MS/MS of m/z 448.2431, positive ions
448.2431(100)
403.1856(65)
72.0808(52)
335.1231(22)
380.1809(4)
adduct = [M+H]+
neutral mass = 447.2358
formula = C22H28F3N7
fragments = 403.1856 C20H22F3N6+, 335.1231 C15H14F3N6+, 72.0808 C4H10N+
smiles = CC(C1CC1)n1cnc2c(NCc3cccc(C(F)(F)F)c3)nc(NCCN(C)C)nc21
instrument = Orbitrap ID-X
collision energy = 20% (normalized)
